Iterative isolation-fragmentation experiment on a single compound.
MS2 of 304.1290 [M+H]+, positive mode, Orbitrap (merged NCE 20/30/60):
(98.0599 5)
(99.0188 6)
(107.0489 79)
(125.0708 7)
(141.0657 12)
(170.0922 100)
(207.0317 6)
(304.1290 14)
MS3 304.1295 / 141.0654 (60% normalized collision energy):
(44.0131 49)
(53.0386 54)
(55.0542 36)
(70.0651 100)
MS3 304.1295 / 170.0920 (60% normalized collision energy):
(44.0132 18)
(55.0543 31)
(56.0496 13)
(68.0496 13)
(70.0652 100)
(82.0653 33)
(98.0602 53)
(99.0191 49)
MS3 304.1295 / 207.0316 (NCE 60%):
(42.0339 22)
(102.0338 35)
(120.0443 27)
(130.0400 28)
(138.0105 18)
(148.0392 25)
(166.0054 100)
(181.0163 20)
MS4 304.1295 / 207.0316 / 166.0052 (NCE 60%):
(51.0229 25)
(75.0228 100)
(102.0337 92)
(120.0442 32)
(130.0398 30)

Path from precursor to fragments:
C15H18N3O4+, minus C9H9NO2 gives C6H9N2O2+
C15H18N3O4+, minus C8H6O2 gives C7H12N3O2+
FORMULA: C15H17N3O4
SMILES: O=C1NC(=O)C2(CCCN(C(=O)Cc3ccc(O)cc3)C2)N1
